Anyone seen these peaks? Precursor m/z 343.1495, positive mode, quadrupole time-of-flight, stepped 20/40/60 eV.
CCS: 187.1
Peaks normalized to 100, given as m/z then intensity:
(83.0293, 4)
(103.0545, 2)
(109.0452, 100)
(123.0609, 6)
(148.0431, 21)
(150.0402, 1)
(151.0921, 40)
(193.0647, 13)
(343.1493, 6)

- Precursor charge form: [M+H]+
- what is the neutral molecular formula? C16H23FN2O3S
- Annotate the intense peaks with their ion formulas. 151.0921 C10H12F+; 148.0431 C5H10NO2S+; 109.0452 C7H6F+
- Assigned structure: CC(C)C(NC(=O)CN1CCS(=O)(=O)CC1)c1ccc(F)cc1
